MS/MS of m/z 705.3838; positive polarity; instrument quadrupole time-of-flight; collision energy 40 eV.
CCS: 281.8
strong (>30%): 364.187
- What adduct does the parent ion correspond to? [2M+Na]+
- Proposed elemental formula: C17H23N7O
